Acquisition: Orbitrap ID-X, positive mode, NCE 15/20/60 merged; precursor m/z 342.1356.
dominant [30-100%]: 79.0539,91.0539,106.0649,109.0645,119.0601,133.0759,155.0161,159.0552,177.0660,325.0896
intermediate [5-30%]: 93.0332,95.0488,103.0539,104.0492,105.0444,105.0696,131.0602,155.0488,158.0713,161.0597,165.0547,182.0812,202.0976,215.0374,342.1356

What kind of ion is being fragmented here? [M+H]+
Proposed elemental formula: C17H16FN5O2
SMILES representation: c1cc(C)ccc1-n1nnc(C(=O)NCCOc2ccc(F)cc2)n1
